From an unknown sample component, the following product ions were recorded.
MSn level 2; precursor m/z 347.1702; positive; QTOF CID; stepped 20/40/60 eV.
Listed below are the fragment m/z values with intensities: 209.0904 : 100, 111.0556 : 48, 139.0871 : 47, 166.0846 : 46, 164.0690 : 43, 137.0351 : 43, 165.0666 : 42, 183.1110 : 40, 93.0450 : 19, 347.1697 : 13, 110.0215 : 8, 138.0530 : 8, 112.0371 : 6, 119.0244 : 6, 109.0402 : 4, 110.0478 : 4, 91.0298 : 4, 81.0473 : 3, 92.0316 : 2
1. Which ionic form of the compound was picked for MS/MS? [M+H]+
2. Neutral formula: C15H21F3N4O2
3. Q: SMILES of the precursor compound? CCOc1ncccc1NC(=O)NCC1CCN(CC(F)(F)F)C1
